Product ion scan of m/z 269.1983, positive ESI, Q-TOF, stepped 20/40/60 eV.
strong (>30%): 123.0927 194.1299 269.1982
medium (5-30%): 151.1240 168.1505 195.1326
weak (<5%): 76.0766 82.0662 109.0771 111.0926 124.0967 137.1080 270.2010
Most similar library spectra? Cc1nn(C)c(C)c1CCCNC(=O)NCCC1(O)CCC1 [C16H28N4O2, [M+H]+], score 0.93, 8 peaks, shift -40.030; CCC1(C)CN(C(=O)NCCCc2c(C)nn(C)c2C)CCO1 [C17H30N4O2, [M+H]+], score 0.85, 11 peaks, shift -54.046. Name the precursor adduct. [M+H]+. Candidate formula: C13H24N4O2. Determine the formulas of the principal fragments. 194.1299 C10H16N3O+, 168.1505 C9H18N3+, 123.0927 C7H11N2+. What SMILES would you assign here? N(CC(C)O)C(=O)NCCCc1c(C)nn(C)c1C.
